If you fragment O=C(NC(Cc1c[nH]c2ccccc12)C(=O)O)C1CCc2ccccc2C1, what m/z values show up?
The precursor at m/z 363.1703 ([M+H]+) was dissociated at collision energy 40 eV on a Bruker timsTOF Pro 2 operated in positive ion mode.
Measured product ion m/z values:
(91.0550, 11%)[C7H7+] (116.0621, 2%)[C9H8+] (118.0660, 5%)[C8H8N+] (129.0700, 3%)[C10H9+] (130.0665, 6%)[C9H8N+] (131.0862, 100%)[C10H11+] (142.0656, 3%)[C10H8N+] (144.0810, 7%)[C10H10N+] (146.0606, 28%)[C9H8NO+] (159.0924, 27%)[C10H11N2+] (170.0608, 5%)[C11H8NO+] (188.0715, 43%)[C11H10NO2+]
CCS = 181.5
